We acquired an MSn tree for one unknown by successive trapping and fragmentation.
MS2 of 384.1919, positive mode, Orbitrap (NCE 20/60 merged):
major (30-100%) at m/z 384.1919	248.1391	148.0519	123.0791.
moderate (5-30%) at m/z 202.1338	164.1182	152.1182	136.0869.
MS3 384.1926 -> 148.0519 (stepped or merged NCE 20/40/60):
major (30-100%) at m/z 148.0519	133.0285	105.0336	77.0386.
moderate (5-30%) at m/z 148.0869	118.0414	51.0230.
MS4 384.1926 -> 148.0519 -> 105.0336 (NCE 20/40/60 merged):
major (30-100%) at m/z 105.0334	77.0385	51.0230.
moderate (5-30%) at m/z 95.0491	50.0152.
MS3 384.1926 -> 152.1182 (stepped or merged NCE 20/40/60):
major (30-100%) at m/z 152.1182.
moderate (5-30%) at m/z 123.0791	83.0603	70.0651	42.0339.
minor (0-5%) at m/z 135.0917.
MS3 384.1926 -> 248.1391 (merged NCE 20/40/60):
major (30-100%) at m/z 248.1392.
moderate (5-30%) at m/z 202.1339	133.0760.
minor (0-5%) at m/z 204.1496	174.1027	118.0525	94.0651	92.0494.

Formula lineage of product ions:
C21H26N3O4+ -(C12H18N3O2)-> C9H8O2+ -(C2H3O)-> C7H5O+
C21H26N3O4+ -(C13H12O4)-> C8H14N3+
C21H26N3O4+ -(C8H8O2)-> C13H18N3O2+
ADDUCT	[M+H]+
FORMULA	C21H25N3O4
SMILES	CCCc1nc(C)cc(N2CC3c4cccc(OC)c4OCC3(C(=O)O)C2)n1
